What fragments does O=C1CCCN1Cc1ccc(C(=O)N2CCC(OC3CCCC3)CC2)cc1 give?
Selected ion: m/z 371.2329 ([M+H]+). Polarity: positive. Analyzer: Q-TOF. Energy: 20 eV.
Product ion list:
30-100% | 371.2331 [C22H31N2O3+]	202.0869 [C12H12NO2+]
5-30% | 285.1606 [C17H21N2O2+]	303.1712 [C17H23N2O3+]
Ion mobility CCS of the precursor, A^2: 203.7
